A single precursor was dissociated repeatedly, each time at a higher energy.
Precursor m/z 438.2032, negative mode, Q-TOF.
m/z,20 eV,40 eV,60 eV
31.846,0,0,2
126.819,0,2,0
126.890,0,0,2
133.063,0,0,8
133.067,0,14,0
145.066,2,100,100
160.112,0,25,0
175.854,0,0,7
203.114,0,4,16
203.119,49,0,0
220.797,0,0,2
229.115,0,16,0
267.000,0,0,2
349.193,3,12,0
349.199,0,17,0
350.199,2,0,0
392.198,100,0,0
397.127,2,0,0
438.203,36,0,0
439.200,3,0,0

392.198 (C23H26N3O3-) rules the low-energy spectrum, and 145.066 (C10H9O-) rules the high-energy one.
- Which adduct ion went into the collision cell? [M+HCOO]-
- What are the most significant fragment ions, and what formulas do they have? 392.198 C23H26N3O3-; 349.193 C22H25N2O2-; 203.119 C12H15N2O-; 160.112 C11H14N-; 145.066 C10H9O-; 133.067 C9H9O-
- Which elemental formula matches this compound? C23H27N3O3
- Resolved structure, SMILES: NC(=O)C1(c2ccccc2)CCN(C(=O)NCC2CCOc3ccccc32)CC1
- Which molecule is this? N1-[(3,4-dihydro-2H-1-benzopyran-4-yl)methyl]-4-phenylpiperidine-1,4-dicarboxamide
